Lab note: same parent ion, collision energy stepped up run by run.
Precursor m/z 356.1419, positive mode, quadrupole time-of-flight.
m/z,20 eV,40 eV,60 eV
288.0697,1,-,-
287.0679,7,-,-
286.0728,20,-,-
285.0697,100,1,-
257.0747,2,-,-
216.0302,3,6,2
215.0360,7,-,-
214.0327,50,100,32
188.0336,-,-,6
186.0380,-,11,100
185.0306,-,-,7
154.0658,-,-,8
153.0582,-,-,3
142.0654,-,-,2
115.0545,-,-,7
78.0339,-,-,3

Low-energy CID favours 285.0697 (C15H13N2O2S+), whereas high-energy CID favours 186.0380 (C11H8NS+).
Adduct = [M+H]+
Fragments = 285.0697 C15H13N2O2S+; 214.0327 C12H8NOS+; 186.0380 C11H8NS+
Formula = C19H21N3O2S
Name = N-methyl-N-[2-oxo-2-(pyrrolidin-1-yl)ethyl]-4-(pyridin-2-ylsulfanyl)benzamide
Smiles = CN(CC(=O)N1CCCC1)C(=O)c1ccc(Sc2ccccn2)cc1
